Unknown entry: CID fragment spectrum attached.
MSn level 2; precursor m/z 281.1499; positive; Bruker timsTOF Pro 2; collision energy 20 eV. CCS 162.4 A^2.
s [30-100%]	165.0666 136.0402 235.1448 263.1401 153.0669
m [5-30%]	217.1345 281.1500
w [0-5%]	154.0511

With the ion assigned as [M+H]+, the free molecule has mass 281.1499 - 1.0073 = 280.1426.
My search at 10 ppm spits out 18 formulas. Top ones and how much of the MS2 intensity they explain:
C14H20N2O4 +1.1 ppm, 100%
C11H21FN2O5 -3.0 ppm, 40%
C12H25O5P -4.8 ppm, 79%
C13H25ClO4 -5.4 ppm, 79%
C12H17FN6O -7.7 ppm, 63%
Since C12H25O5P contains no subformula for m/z 136.0402, and C14H20N2O4 yields C7H6NO2+, the latter is preferred.
Consensus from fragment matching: C14H20N2O4 (+1.1 ppm error, RDBE 6).
Reading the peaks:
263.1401 C14H19N2O3+, loss of water (H2O)
235.1448 C13H19N2O2+, loss of formic acid (or H2O + CO) (CH2O2)
165.0666 C8H9N2O2+, loss of C6H12O2
153.0669 C7H9N2O2+, loss of C7H12O2
136.0402 C7H6NO2+, loss of C7H15NO2
The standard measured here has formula C14H20N2O4 and structure CCC(CC)(CNC(=O)c1cccn(C)c1=O)C(=O)O.
